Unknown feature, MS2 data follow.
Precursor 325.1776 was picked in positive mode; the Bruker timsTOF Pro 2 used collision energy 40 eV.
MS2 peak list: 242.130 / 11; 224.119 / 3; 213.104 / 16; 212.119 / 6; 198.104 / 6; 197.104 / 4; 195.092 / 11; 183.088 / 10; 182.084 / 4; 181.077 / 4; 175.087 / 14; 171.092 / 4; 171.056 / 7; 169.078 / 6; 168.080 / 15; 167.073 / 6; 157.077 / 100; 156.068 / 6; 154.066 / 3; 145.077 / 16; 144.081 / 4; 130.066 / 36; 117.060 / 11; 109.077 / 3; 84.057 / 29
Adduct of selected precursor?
[M+H]+
Which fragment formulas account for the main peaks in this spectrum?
242.130 C14H16N3O+, 213.104 C13H13N2O+, 195.092 C13H11N2+, 175.087 C10H11N2O+, 168.080 C12H10N+, 157.077 C10H9N2+, 145.077 C9H9N2+, 84.057 C3H6N3+
Best-fit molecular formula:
C17H20N6O
Predicted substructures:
secondary amine; benzene ring; pyrazole
Any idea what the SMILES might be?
Cn1nncc1CNC1CCOC1c1ccnn1-c1ccccc1
